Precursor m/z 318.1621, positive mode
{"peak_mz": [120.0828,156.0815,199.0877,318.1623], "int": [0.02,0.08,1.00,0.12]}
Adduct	[M+H]+
Neutral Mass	317.1540
Formula	C17H20FN3O2
Precursor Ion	C17H21FN3O2+
Smiles	O=C(NCCc1ccc2ccccc2n1)N1CC(F)CC1CO
Instrument	Bruker timsTOF Pro 2
Collision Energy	20 eV
Ccs	173.9
